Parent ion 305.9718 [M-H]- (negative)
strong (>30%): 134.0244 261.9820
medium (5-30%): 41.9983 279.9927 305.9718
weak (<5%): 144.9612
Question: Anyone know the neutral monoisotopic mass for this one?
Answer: 306.9803
Question: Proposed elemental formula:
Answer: C14H7Cl2NO3
Question: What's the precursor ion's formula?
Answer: C14H6Cl2NO3-
Question: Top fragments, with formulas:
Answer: 261.9820 C13H6Cl2NO-, 134.0244 C7H4NO2-
Question: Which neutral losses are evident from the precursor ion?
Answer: CO2 (carbon dioxide) to 261.9820
Question: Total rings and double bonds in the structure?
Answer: 11
Question: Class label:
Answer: Oxazoles
Question: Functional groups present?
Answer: carboxylic acid, benzene ring, aryl chloride
Question: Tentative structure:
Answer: O=C(O)c1ccc2nc(-c3cc(Cl)cc(Cl)c3)oc2c1
Question: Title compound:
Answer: Tafamidis
Question: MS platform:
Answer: Orbitrap ID-X, MSn scans merged into one pseudo-MS2
Question: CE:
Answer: stepped or merged NCE 20/30/40/60
